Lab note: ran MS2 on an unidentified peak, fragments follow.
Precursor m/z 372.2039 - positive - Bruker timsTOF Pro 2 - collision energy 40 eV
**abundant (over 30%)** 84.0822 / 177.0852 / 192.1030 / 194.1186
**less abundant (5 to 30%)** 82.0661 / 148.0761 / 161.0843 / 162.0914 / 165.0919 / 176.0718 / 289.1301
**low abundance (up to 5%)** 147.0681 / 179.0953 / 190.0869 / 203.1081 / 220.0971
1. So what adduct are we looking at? [M+H]+
2. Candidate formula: C19H25N5O3
3. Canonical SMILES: COc1cc2c(cc1OC)CN(C(=O)c1cn(C3CCNCC3)nn1)CC2
